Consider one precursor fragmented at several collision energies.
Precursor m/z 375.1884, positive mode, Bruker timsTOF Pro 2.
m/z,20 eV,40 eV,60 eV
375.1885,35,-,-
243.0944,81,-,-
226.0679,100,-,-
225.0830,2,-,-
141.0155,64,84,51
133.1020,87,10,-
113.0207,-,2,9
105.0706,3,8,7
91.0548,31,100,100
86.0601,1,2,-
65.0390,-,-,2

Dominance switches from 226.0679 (C14H9FNO+) to 91.0548 (C7H7+) across the collision energy range.
So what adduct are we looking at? [M+H-H2O]+. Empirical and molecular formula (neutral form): C24H25FN2O2. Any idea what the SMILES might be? CN(CC1(O)CCN(Cc2ccccc2)C1)C(=O)c1ccc(F)c2ccccc12.
